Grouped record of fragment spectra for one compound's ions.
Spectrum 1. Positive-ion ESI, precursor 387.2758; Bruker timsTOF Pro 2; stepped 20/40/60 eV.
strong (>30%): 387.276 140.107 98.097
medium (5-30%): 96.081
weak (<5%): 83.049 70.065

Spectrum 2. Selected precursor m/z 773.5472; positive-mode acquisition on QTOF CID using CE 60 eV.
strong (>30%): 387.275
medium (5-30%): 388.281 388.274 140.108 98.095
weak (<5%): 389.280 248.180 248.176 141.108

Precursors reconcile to 386.2685 from 387.2758 as [M+H]+; 386.2700 from 773.5472 as [2M+H]+.
1. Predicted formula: C22H34N4O2
2. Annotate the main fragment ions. from the [M+H]+ precursor, 140.107 C8H14NO+, 98.097 C6H12N+, 96.081 C6H10N+, 70.065 C4H8N+
3. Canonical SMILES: Cc1ccc(NC(=O)CC2CCN(C)CC2)cc1NC(=O)CN1CCCCC1
